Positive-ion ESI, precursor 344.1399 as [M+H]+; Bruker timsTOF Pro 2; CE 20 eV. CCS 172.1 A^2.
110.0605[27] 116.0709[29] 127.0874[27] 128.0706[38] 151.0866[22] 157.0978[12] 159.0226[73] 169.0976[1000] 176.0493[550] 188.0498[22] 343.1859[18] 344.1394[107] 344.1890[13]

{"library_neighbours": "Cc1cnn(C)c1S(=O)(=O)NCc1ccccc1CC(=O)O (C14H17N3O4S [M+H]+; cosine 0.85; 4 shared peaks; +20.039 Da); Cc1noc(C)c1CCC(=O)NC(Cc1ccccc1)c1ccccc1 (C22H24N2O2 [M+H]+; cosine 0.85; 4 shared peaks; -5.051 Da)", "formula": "C13H21N5O4S", "smiles": "CC(=O)N1CC(NC(=O)CCNS(=O)(=O)c2cn(C)c(C)n2)C1"}
